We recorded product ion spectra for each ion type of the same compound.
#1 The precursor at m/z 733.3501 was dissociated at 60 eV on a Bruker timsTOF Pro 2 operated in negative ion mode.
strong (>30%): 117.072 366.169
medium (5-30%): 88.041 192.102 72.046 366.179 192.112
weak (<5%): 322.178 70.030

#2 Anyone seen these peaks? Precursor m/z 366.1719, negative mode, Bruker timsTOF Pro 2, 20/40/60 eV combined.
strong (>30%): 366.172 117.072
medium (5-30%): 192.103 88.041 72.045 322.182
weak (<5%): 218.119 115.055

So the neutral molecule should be 367.1787 from 733.3501 as [2M-H]-; 367.1792 from 366.1719 as [M-H]-.
1. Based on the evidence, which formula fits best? C22H25NO4
2. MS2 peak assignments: from the [2M-H]- precursor, 366.169 C22H24NO4-, 192.102 C11H14NO2-, 117.072 C9H9-, 88.041 C3H6NO2-, 72.046 C3H6NO-
3. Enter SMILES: c1(COC(C)C(=O)N2CC(C(=O)O)C(c3ccccc3)C2)ccccc1C
